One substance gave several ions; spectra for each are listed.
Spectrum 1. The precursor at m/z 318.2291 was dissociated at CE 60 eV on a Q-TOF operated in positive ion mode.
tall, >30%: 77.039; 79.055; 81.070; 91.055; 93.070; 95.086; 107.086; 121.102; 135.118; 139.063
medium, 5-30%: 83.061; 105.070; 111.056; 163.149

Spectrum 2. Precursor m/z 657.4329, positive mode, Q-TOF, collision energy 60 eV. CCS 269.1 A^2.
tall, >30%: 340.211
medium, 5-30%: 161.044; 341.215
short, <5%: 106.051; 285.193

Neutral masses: 317.2218 from 318.2291 as [M+H]+; 317.2218 from 657.4329 as [2M+Na]+.
Top-ranked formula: C17H27N5O. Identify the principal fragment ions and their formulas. from the [2M+Na]+ precursor, 340.211 C17H27N5NaO+, 161.044 C5H6N4NaO+. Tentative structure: Cc1c(NC(=O)NC(C)C23CC4CC(CC(C4)C2)C3)nnn1C.
